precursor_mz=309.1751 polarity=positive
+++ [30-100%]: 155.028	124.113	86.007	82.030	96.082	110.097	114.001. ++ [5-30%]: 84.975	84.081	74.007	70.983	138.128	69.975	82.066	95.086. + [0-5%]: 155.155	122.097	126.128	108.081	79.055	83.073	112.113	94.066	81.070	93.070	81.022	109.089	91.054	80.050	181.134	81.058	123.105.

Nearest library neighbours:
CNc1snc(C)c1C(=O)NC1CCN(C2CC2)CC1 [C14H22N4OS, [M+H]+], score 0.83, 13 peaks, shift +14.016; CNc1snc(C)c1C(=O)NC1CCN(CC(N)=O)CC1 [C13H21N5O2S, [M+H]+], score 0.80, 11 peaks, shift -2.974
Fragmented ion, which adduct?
[M+H]+
Which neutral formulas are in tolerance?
C12H25FN4O2S (-1.3 ppm), C15H24N4OS (+2.4 ppm), C13H26FN2O3P (+4.3 ppm), C14H28O5S (+6.7 ppm), C8H21FN10S (+7.4 ppm); 22 CHNOPSFCl formulas within 10 ppm
Give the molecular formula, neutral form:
C15H24N4OS
Q: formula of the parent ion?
C15H25N4OS+
Top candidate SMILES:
CNc1snc(C)c1C(=O)N1CCCC1C1CCCN1C
MS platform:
Bruker timsTOF Pro 2
Collision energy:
60 eV
CCS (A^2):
171.4
